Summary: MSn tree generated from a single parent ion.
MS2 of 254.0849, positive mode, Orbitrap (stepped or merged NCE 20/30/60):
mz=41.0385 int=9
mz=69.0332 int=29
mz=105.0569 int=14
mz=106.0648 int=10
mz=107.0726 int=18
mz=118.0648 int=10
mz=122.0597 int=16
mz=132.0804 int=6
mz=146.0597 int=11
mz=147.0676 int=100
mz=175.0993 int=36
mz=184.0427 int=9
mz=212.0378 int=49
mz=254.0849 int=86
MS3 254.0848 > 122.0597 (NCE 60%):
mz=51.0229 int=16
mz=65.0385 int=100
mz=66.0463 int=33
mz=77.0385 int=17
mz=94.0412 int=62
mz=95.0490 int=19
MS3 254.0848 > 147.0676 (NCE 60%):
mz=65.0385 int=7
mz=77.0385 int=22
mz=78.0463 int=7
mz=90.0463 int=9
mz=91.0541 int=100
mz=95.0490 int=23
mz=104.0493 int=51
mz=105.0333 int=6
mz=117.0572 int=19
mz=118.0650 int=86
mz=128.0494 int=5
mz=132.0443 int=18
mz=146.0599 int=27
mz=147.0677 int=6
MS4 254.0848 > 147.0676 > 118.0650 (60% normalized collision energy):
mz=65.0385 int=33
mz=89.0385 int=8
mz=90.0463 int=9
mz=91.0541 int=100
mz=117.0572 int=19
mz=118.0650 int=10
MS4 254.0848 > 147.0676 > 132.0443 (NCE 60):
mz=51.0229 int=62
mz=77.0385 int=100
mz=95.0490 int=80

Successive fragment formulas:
C12H16NO3S+ -(C3H7O2S)-> C9H9NO+ -(CHO)-> C8H8N+
C12H16NO3S+ -(C3H7O2S)-> C9H9NO+ -(CH3)-> C8H6NO+
{"adduct": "[M+H]+", "formula": "C12H15NO3S", "smiles": "CN(C(=O)C1CC1)c1ccc(S(C)(=O)=O)cc1"}
